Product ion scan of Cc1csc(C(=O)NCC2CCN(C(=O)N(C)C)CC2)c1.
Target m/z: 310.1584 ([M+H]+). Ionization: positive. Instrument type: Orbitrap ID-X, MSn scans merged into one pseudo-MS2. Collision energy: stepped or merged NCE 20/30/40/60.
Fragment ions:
125.005=1.00 (C6H5OS+)
265.101=0.65 (C13H17N2O2S+)
53.039=0.22 (C4H5+)
310.159=0.13 (C15H24N3O2S+)
72.044=0.13 (C3H6NO+)
44.979=0.09
97.011=0.07 (C5H5S+)
154.032=0.05 (C7H8NOS+)
98.096=0.03 (C6H12N+)
68.979=0.03
